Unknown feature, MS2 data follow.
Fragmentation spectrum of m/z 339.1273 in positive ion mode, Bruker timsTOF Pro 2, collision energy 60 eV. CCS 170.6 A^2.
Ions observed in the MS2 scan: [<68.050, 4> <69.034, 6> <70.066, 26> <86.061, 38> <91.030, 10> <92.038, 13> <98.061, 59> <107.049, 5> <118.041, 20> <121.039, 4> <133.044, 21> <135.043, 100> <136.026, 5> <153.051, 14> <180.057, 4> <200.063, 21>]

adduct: [M+H]+
formula: C15H16F2N4O3
name: 1-(2-{3-[2-(2,2-difluoroethoxy)pyridin-3-yl]-1,2,4-oxadiazol-5-yl}ethyl)pyrrolidin-2-one
smiles: O=C1CCCN1CCc1nc(-c2cccnc2OCC(F)F)no1
